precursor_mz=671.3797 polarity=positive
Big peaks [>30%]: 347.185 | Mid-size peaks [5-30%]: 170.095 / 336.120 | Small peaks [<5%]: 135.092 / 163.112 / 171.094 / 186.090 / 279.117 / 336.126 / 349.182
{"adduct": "[2M+Na]+", "formula": "C19H24N4O", "fragments": "347.185 C19H24N4NaO+, 170.095 C10H13NNa+, 135.092 C8H11N2+", "smiles": "CC(C1CC1)n1cc(NC(=O)N(C)C2Cc3ccccc3C2)cn1", "instrument": "Bruker timsTOF Pro 2", "collision_energy": "60 eV", "ccs": "253.0"}
